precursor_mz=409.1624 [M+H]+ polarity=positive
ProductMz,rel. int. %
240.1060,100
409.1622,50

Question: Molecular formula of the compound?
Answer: C20H28N2O3S2
Question: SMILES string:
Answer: OC(CCN1CCOC(c2ccsc2)C1)CN1CCOC(c2ccsc2)C1
Question: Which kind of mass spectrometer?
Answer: Bruker timsTOF Pro 2
Question: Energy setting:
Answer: 20 eV
Question: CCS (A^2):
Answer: 203.6
